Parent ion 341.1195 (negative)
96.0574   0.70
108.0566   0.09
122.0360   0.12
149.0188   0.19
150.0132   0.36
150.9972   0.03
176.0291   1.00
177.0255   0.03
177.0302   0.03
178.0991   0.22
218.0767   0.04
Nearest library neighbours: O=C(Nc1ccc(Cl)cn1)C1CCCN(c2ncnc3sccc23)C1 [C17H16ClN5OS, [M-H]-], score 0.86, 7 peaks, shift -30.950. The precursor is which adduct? [M-H]-. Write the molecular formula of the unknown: C16H18N6OS. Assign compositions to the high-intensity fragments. 218.0767 C11H12N3S-; 178.0991 C9H12N3O-; 176.0291 C8H6N3S-; 150.0132 C6H4N3S-; 149.0188 C7H5N2S-; 122.0360 C5H4N3O-; 108.0566 C5H6N3-; 96.0574 C4H6N3-. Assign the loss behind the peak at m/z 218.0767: C5H5N3O. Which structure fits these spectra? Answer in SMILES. Cc1cc(NC(=O)C2CCCN(c3ncnc4sccc34)C2)[nH]n1. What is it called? N-(3-methyl-1H-pyrazol-5-yl)-1-{thieno[2,3-d]pyrimidin-4-yl}piperidine-3-carboxamide. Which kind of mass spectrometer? Bruker timsTOF Pro 2. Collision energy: 40 eV. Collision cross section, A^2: 183.1.
